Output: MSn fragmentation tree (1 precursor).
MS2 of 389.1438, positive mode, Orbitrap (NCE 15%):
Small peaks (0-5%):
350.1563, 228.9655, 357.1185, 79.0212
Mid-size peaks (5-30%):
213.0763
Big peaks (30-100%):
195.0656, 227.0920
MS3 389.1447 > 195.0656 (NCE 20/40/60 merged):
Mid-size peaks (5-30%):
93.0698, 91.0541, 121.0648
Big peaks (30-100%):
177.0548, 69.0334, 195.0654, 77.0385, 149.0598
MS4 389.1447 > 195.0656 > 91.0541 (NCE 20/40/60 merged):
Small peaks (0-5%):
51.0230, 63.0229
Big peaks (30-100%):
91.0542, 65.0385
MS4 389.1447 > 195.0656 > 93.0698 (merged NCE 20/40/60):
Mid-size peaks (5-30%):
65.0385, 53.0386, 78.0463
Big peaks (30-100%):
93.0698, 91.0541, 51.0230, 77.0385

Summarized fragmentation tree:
C17H25O10+ -(C7H14O6)-> C10H11O4+ -(C3H4O4)-> C7H7+
C17H25O10+ -(C7H14O6)-> C10H11O4+ -(C3H2O4)-> C7H9+
1. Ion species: [M+H]+
2. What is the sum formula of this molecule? C17H24O10
3. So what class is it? Prenol lipids / Terpene glycosides
4. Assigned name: Verbenalin
5. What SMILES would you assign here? COC(=O)C1=COC(OC2OC(CO)C(O)C(O)C2O)C2C(C)CC(=O)C12
